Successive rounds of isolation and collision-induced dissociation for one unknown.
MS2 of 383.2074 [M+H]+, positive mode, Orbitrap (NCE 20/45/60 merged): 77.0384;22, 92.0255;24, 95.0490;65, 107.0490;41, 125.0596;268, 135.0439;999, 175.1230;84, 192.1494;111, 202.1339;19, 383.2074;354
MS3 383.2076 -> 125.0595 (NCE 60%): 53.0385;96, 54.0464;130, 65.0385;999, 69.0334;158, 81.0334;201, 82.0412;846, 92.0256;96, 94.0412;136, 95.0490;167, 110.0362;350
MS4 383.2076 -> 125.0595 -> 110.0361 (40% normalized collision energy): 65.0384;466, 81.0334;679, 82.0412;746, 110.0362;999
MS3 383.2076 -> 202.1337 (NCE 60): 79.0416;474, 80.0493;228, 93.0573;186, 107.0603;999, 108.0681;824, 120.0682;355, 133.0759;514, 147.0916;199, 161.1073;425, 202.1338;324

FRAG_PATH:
C21H27N4O3+ -(C9H11NO3)-> C12H16N3+
Deduce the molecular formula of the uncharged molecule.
C21H26N4O3
Resolved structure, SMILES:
COc1cccc(C(=O)NCC(=O)NCC2CCN(c3ccncc3)CC2)c1
